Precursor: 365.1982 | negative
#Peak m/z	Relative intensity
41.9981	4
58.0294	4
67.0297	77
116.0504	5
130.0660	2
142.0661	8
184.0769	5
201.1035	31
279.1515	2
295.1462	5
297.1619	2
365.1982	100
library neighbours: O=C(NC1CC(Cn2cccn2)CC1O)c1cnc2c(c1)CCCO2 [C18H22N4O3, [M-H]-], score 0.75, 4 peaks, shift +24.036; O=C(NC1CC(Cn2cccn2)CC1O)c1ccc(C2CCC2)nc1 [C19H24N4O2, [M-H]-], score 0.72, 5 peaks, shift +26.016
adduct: [M-H]-
candidate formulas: C21H26N4O2 (-0.3 ppm), C16H27ClN8 (+2.1 ppm), C15H32Cl2N6 (-2.9 ppm), C16H26F4N4O (+3.3 ppm), C19H31N2O3P (-4.8 ppm); 20 CHNOPSFCl formulas within 5 ppm
formula: C21H26N4O2
fragments: 201.1035 C12H13N2O-, 184.0769 C12H10NO-, 142.0661 C10H8N-, 116.0504 C8H6N-, 67.0297 C3H3N2-
diagnostic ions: 41.9981 = cyanate
rdbe: 11
groups: amide; alcohol; benzene ring; indole; imidazole
smiles: O=C(CCCc1c[nH]c2ccccc12)NC1CC(Cn2ccnc2)CC1O
instrument: Orbitrap ID-X
collision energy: merged NCE 20/45/60
